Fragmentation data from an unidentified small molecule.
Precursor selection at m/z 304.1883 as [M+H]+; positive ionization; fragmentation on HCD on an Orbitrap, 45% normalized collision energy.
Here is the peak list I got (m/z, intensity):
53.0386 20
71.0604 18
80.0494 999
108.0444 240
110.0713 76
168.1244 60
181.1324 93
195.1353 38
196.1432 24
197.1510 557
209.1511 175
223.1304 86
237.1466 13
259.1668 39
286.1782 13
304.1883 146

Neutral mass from [M+H]+: 304.1883 - 1.0073 = 303.1810 Da.
5 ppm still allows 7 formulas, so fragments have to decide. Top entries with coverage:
C16H24F3NO +0.1 ppm, 90%
C14H21N7O +0.9 ppm, 100%
C11H22FN7O2 -2.9 ppm, 96%
Formula C14H21N7O matches the most product ion signal (+0.9 ppm, 8 rings plus double bonds).
Diagnostic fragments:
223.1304 C9H15N6O+, loss of C5H7N
209.1511 C9H17N6+, loss of C5H5NO
197.1510 C8H17N6+, loss of C6H5NO
195.1353 C8H15N6+, loss of C6H7NO
168.1244 C7H14N5+, loss of C7H8N2O
108.0444 C6H6NO+, loss of C8H16N6
80.0494 C5H6N+, loss of C9H16N6O
Substructures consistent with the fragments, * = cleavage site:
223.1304 *C(=O)NCc1nc(N(C)C)nc(N(C)C)n1
197.1510 *NCc1nc(N(C)C)nc(N(C)C)n1
195.1353 *NCc1nc(N(C)C)nc(N(C)C)n1
168.1244 *c1nc(N(C)C)nc(N(C)C)n1
The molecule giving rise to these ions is CN(C)c1nc(CNC(=O)Cn2cccc2)nc(N(C)C)n1 (C14H21N7O).
